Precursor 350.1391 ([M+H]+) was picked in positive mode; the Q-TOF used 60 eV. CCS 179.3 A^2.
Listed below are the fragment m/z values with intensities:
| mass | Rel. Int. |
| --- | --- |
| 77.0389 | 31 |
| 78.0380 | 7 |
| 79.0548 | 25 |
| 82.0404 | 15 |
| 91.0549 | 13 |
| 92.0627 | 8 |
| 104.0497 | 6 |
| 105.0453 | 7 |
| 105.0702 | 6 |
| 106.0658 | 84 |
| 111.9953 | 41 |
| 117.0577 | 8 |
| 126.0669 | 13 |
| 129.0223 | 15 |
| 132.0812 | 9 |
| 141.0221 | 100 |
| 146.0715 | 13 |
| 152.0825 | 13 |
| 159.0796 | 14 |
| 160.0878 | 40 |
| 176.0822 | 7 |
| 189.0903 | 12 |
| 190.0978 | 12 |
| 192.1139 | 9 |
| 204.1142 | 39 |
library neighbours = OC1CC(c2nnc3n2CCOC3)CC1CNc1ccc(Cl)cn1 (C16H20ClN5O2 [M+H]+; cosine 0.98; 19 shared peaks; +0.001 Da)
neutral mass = 349.1306
formula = C16H20ClN5O2
fragments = 160.0878 C9H10N3+, 152.0825 C7H10N3O+, 141.0221 C6H6ClN2+, 129.0223 C5H6ClN2+, 111.9953 C5H3ClN+, 82.0404 C3H4N3+, 79.0548 C6H7+, 77.0389 C6H5+
smiles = OC1CC(c2nnc3n2CCOC3)CC1CNc1ncccc1Cl
